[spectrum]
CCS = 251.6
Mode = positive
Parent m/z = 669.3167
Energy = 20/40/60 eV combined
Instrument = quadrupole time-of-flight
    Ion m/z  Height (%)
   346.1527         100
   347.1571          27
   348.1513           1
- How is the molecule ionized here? [2M+Na]+
- Give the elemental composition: C19H21N3O2
- Determine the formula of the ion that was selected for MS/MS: C38H42N6NaO4+
- Major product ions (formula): 346.1527 C19H21N3NaO2+
